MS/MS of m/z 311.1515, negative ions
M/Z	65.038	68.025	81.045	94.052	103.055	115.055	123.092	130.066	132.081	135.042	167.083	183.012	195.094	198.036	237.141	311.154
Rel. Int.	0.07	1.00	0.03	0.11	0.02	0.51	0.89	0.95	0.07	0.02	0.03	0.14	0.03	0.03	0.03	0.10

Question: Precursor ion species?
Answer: [M-H]-
Question: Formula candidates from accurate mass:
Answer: C17H20N4O2 (+0.5 ppm), C12H20F4N4O (+4.7 ppm), C15H25N2O3P (-4.8 ppm), C9H25ClN8S (-7.6 ppm), C10H25N4O5P (+8.1 ppm); 31 CHNOPSFCl formulas within 10 ppm
Question: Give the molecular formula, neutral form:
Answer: C17H20N4O2
Question: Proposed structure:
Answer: O=C(O)C1CC(NC2CCc3ccccc32)C(n2ccnn2)C1
Question: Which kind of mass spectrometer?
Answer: Bruker timsTOF Pro 2
Question: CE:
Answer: 40 eV
Question: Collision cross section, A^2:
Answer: 188.9
